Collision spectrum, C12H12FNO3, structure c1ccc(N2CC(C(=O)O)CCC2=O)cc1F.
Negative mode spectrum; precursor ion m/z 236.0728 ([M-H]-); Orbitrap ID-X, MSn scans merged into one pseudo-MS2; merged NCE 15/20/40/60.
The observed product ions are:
strong (>30%): 110.0410 [C6H5FN-] 192.0826 [C11H11FNO-]
medium (5-30%): 41.0031 [C2HO-] 50.0034 [C3N-] 69.0344 [C4H5O-] 90.0348 [C6H4N-] 150.0358 [C8H5FNO-] 236.0724 [C12H11FNO3-]
